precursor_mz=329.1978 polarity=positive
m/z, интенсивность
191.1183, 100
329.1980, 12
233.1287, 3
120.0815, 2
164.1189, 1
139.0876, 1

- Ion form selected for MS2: [M+H]+
- Which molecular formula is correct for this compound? C18H24N4O2
- Please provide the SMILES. Cc1n[nH]c(C)c1C1COCCN1C(=O)c1cccc(C(C)C)n1
- MS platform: Bruker timsTOF Pro 2
- CE: 20 eV
- CCS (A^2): 183.2
